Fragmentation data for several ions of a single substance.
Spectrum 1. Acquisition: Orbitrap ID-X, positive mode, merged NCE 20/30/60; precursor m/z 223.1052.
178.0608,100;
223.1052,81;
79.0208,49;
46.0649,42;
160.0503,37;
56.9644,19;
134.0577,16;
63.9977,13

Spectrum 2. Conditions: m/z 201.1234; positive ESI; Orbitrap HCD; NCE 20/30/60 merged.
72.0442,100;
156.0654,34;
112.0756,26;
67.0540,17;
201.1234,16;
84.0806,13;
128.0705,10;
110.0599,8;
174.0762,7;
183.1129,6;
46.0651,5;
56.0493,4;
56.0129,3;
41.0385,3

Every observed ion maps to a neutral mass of 200.1160 from 223.1052 as [M+Na]+; 200.1161 from 201.1234 as [M+H]+.
formula: C9H16N2O3
fragments: from the [M+H]+ precursor, 156.0654 C7H10NO3+; 112.0756 C6H10NO+; 84.0806 C5H10N+; 72.0442 C3H6NO+; 67.0540 C5H7+
smiles: CN(C)C(=O)N1CCC(C(=O)O)CC1
